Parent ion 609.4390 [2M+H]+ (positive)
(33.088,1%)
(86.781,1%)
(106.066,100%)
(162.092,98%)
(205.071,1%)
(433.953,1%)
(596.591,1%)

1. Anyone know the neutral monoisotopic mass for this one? 304.2151
2. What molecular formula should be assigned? C18H28N2O2
3. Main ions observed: 162.092 C10H12NO+; 106.066 C7H8N+
4. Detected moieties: amide; secondary amine; benzene ring
5. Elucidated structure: CCNC(=O)c1ccc(CNC2CC(C)(C)OC2(C)C)cc1
6. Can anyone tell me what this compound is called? N-ethyl-4-{[(2,2,5,5-tetramethyloxolan-3-yl)amino]methyl}benzamide
7. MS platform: Bruker timsTOF Pro 2
8. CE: 60 eV
9. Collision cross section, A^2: 250.2
